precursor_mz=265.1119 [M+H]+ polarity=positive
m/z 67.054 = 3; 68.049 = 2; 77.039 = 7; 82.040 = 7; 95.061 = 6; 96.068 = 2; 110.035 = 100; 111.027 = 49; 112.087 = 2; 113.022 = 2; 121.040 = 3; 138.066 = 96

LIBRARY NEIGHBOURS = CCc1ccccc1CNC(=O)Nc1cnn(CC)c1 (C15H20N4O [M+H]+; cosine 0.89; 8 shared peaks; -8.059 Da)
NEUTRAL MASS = 264.1045
CANDIDATE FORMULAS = C12H16N4OS (+0.5 ppm), C7H16F4N4S (+5.5 ppm), C12H13FN4O2 (+9.0 ppm); 19 CHNOPSFCl formulas within 10 ppm
FORMULA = C12H16N4OS
FRAGMENTS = 138.066 C6H8N3O+, 111.027 C6H7S+, 110.035 C4H4N3O+, 95.061 C5H7N2+, 82.040 C3H4N3+
SMILES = CCn1cc(NC(=O)NC(C)c2cccs2)cn1
INSTRUMENT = Bruker timsTOF Pro 2
COLLISION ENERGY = 40 eV
CCS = 164.5
